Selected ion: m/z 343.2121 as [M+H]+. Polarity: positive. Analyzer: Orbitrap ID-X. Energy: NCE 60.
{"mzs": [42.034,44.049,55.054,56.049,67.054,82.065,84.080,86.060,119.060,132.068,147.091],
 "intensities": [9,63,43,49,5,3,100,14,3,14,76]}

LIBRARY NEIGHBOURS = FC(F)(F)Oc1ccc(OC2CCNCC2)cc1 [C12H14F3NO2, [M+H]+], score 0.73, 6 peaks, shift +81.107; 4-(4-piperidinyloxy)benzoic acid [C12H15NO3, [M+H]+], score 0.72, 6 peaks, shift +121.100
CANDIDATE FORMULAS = C16H30ClF3N2 (-0.4 ppm), C15H31FO7 (-1.6 ppm), C19H26N4O2 (-2.2 ppm), C12H31N4O5P (+4.7 ppm), C14H29F3N4S (-4.9 ppm); 19 CHNOPSFCl formulas within 5 ppm
FORMULA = C19H26N4O2
FRAGMENTS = 147.091 C9H11N2+, 132.068 C8H8N2+, 86.060 C4H8NO+, 84.080 C5H10N+, 56.049 C3H6N+, 55.054 C4H7+, 44.049 C2H6N+, 42.034 C2H4N+
RDBE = 9
GROUPS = amide; benzene ring; piperidine; imidazole
SMILES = CCc1nc2ccccc2n1C1CCN(C(=O)C(C)NC(C)=O)CC1
